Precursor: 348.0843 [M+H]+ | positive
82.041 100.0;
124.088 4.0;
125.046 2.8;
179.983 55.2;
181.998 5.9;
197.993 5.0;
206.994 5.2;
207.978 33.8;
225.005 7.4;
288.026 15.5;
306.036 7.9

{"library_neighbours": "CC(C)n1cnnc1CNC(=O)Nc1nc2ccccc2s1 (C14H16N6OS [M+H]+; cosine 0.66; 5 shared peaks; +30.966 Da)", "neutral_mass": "347.0761", "candidate_formulas": "C13H13ClF3N5O (+2.7 ppm), C11H19ClFNO8 (-3.7 ppm), C16H14FN3O3S (+8.7 ppm), C13H18F5NS2 (-8.8 ppm); 95 CHNOPSFCl formulas within 10 ppm", "formula": "C13H13ClF3N5O", "rdbe": "8", "smiles": "CC(C)n1ncnc1CNC(=O)c1ncc(C(F)(F)F)cc1Cl", "instrument": "Bruker timsTOF Pro 2", "collision_energy": "40 eV"}
